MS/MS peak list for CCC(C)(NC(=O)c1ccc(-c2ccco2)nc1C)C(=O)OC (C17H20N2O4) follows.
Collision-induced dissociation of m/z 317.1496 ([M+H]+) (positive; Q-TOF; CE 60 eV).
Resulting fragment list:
INTENSE [over 30%] at m/z 158.061 [C10H8NO+], 130.066 [C9H8N+], 103.055, 131.050.
MODERATE [5 to 30%] at m/z 186.056 [C11H8NO2+], 77.039 [C6H5+], 157.053 [C10H7NO+], 129.058 [C9H7N+].
FAINT [up to 5%] at m/z 117.058 [C8H7N+], 128.050 [C9H6N+], 104.050 [C7H6N+], 140.050 [C10H6N+].
CCS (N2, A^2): 177.3
